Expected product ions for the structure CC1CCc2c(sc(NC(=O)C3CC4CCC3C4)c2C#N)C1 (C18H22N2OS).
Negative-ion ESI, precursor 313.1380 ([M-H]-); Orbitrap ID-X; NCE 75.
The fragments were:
57.9751 = 21
148.0094 = 33 [C7H4N2S-]
149.0172 = 40 [C7H5N2S-]
164.0533 = 24 [C9H10NS-]
176.0041 = 22 [C8H4N2OS-]
190.0564 = 100 [C10H10N2S-]
271.0909 = 24 [C15H15N2OS-]
